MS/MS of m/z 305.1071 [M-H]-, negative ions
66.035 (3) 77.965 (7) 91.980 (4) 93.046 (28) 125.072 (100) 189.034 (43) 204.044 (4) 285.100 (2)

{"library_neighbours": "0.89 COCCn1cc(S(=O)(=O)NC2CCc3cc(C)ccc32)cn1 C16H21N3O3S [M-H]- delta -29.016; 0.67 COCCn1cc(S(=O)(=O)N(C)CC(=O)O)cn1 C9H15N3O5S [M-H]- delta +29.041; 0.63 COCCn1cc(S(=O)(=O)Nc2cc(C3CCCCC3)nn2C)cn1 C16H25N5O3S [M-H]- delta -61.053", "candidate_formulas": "C16H19ClN2O2 (+2.8 ppm), C11H19FN4O3S (-5.9 ppm), C10H14N10S (+6.6 ppm), C13H23ClN2O2S (-8.2 ppm), C8H20F2N4O4S (-9.7 ppm); 44 CHNOPSFCl formulas within 10 ppm", "formula": "C11H19FN4O3S", "smiles": "COCCn1cc(S(=O)(=O)NCC2CC(F)CN2)cn1", "instrument": "Bruker timsTOF Pro 2", "collision_energy": "40 eV", "ccs": "174.2"}
